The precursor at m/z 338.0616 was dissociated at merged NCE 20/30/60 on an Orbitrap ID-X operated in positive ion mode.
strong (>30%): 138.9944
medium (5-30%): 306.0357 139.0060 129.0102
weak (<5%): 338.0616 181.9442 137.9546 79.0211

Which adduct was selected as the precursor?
[M+H]+
Which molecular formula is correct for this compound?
C16H16ClNO3S
Structure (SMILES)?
CCc1c(C)sc(NC(=O)c2ccc(Cl)cc2)c1C(=O)OC
